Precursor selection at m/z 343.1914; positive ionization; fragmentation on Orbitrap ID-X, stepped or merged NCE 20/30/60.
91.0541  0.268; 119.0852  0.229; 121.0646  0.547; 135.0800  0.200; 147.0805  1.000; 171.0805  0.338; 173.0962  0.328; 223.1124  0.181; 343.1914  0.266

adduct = [M+H-H2O]+
neutral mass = 360.1937
candidate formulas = C14H25F5N4O (-0.5 ppm), C19H33FOS2 (-2.8 ppm), C21H28O5 (+2.8 ppm); 25 CHNOPSFCl formulas within 5 ppm
formula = C21H28O5
smiles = C1(O)(C(=O)CO)CCC2C3CCC4=CC(=O)C=CC4(C)C3C(O)CC21C
name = prednisolone
